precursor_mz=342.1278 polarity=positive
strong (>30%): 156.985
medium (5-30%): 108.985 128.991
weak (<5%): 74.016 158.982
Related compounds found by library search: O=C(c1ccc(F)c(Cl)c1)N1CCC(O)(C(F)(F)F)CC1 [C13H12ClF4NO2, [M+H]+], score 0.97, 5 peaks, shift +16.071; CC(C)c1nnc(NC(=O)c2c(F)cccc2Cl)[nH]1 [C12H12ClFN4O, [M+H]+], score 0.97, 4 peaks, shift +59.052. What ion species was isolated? [M+H]+. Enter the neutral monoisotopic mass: 341.1194. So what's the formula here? C17H21ClFNO3. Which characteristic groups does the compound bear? amide, benzene ring, piperidine, aryl fluoride, aryl chloride. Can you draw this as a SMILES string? O=C(c1c(F)cccc1Cl)N1CCC(OCC2CCCO2)CC1. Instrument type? Bruker timsTOF Pro 2. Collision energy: 60 eV. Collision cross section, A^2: 170.0.
